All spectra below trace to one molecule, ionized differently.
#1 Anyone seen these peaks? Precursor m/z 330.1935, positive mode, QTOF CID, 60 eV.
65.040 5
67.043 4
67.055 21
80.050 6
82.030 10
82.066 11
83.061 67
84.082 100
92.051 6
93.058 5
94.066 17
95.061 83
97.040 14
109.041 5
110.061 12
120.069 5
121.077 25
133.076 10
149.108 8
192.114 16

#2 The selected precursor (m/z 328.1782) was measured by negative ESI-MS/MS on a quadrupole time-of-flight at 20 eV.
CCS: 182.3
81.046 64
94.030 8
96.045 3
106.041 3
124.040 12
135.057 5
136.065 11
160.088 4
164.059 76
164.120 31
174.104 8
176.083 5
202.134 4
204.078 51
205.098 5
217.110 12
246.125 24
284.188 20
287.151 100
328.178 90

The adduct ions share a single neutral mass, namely 329.1862 from 330.1935 as [M+H]+; 329.1855 from 328.1782 as [M-H]-.
1. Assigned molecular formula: C17H23N5O2
2. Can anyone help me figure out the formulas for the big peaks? from the [M-H]- precursor, 287.151 C15H19N4O2-; 246.125 C13H16N3O2-; 204.078 C10H10N3O2-; 164.120 C9H14N3-; 81.046 C4H5N2-
3. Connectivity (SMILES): Cc1cnn(C2CCCN(C(=O)Nc3c(C)noc3C3CC3)C2)c1
